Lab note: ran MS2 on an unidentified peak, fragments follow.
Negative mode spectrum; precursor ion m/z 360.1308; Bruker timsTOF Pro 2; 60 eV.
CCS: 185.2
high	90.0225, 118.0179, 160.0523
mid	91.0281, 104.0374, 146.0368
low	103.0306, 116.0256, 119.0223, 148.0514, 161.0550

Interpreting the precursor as [M-H]- gives M = 360.1308 + 1.0073, i.e. 361.1381 Da.
formula_candidates=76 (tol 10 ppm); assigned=C17H20FN5OS; error=+2.3 ppm; rdbe=10
Identify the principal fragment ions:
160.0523 C8H6N3O-, loss of C9H13FN2S
148.0514 C7H6N3O-, loss of C10H13FN2S
146.0368 C7H4N3O-, loss of C10H15FN2S
Cleavage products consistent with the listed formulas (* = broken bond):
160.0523 *CN(C)C(=O)c1c[nH]c(C#N)c1
148.0514 *N(C)C(=O)c1c[nH]c(C#N)c1
146.0368 *N(C)C(=O)c1c[nH]c(C#N)c1
What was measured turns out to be s1cc(CN2CC(F)CC2CN(C)C(=O)c2c[nH]c(C#N)c2)nc1C, i.e. C17H20FN5OS.
